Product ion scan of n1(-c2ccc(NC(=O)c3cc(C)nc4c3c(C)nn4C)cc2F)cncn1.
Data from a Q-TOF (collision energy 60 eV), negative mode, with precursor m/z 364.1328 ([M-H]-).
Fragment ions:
Mass         Rel. Int.
=========================
74.003       6
77.015       4
101.014      12
113.015      9
117.045      8
128.025      53
133.020      3
136.024      2
141.010      6
145.064      37
160.087      14
161.015      61
174.022      3
174.026      3
175.030      4
176.027      100
183.030      4
203.034      2
203.038      3
262.067      3
Collision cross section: 191.3
